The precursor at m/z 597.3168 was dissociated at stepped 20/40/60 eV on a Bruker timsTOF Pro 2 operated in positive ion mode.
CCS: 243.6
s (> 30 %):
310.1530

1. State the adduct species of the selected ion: [2M+Na]+
2. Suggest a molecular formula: C16H21N3O2
